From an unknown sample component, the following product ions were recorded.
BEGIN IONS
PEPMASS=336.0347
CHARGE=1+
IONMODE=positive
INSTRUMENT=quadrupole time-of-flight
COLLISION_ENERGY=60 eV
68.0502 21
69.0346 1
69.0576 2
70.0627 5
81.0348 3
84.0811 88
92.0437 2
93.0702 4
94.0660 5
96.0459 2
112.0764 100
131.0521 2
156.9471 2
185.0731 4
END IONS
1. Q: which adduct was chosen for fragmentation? [M+H]+
2. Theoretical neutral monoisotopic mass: 335.0269
3. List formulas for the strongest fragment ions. 112.0764 C6H10NO+, 84.0811 C5H10N+, 68.0502 C4H6N+
4. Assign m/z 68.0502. C4H6N+
5. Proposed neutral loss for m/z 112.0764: C8H5BrN2O
6. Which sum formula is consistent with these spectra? C14H14BrN3O2
7. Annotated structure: CN1CCC(C)(c2nc(-c3cccc(Br)c3)no2)C1=O
8. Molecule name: 3-[3-(3-bromophenyl)-1,2,4-oxadiazol-5-yl]-1,3-dimethylpyrrolidin-2-one
